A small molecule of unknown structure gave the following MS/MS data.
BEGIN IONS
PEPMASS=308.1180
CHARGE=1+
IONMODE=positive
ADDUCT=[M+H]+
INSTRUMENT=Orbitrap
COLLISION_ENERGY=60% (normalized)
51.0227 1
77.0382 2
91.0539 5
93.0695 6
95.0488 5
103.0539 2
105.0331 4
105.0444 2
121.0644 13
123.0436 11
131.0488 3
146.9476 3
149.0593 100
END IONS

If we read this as [M+H]+, the neutral should be 308.1180 - 1.0073 = 307.1107 Da.
Of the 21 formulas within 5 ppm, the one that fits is C13H17N5O2S (+1.4 ppm, RDBE 8).
Interpreting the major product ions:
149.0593 C9H9O2+, loss of C4H9N5S
123.0436 C7H7O2+, loss of C6H11N5S
121.0644 C8H9O+, loss of C5H9N5OS
93.0695 C7H9+, loss of C6H9N5O2S
91.0539 C7H7+, loss of C6H11N5O2S; benzyl/tropylium
Explained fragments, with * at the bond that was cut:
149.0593 *Cc1ccc2c(c1)OCCO2
The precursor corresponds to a C13H17N5O2S species with structure c1cc2c(cc1CNCCSc1nnnn1C)OCCO2.
